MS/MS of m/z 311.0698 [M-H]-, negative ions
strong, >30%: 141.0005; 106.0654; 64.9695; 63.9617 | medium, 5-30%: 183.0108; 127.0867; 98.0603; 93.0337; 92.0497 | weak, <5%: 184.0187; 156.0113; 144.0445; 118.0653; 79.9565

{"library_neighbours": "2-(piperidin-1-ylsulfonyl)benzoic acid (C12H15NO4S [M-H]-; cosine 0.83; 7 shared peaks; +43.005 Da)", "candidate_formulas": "C14H17FN2OS2 (+1.4 ppm), C15H13N4O2P (-1.7 ppm), C11H13ClF4N4 (+1.9 ppm), C13H16N2O5S (-2.9 ppm), C13H13FN2O6 (+4.2 ppm); 35 CHNOPSFCl formulas within 5 ppm", "formula": "C13H16N2O5S", "fragments": "156.0113 C6H6NO2S-; 141.0005 C6H5O2S-; 127.0867 C6H11N2O-; 98.0603 C5H8NO-; 93.0337 C6H5O-; 92.0497 C6H6N-; 64.9695 HO2S-; 63.9617 O2S-", "rdbe": "7", "groups": "carboxylic acid, amide, sulfonamide, benzene ring, pyrrolidine", "smiles": "CNC(=O)C1CCCN1S(=O)(=O)c1ccccc1C(=O)O", "instrument": "Orbitrap ID-X", "collision_energy": "60% (normalized)"}
